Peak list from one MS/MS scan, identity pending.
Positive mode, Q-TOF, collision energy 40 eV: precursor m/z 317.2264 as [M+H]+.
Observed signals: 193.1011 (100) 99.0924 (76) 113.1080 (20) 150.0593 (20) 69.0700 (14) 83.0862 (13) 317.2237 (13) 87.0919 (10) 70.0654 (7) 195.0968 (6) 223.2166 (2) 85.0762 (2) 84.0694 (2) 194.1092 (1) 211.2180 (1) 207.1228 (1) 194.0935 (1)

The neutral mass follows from [M+H]+ as 317.2264 - 1.0073 = 316.2191 Da.
10 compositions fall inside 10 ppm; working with C16H32N2O2S (+2.1 ppm; RDBE 2).
Main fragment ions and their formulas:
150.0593 C5H12NO2S+, loss of C11H21N
113.1080 C6H13N2+, loss of C10H20O2S
99.0924 C5H11N2+, loss of C11H22O2S
83.0862 C6H11+, loss of C10H22N2O2S
69.0700 C5H9+, loss of C11H24N2O2S
Rough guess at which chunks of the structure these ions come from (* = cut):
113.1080 *CCN1CCN(*)CC1
99.0924 *CN1CCN(*)CC1
The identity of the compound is CC(C)C1CCC(N2CCN(CCS(C)(=O)=O)CC2)CC1, formula C16H32N2O2S.
